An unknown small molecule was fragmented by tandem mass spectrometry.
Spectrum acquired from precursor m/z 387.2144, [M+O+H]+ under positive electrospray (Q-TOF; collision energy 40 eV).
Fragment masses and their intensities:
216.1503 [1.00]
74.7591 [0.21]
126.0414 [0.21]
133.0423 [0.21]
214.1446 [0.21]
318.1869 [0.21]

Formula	C19H26N6O2
Smiles	CC(C)(C)c1cc(N2CCC(c3nncn3C3CC3)CC2)nc(C(=O)O)n1
